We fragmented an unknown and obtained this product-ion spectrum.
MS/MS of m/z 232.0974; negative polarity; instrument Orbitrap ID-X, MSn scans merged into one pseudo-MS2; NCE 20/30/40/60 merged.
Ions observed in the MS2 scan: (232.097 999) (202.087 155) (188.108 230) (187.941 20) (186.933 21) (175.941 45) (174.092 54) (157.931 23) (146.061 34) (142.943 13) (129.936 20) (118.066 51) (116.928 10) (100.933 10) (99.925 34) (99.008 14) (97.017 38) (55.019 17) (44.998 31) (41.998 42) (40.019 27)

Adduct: [M-H]-
From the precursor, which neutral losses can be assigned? CH2O (formaldehyde) to 202.087; CO2 (carbon dioxide) to 188.108
What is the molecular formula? C13H15NO3
Structure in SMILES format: CC(c1ccccc1)N1CC(C(=O)O)CC1=O
Annotated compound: 5-oxo-1-(1-phenylethyl)pyrrolidine-3-carboxylic acid
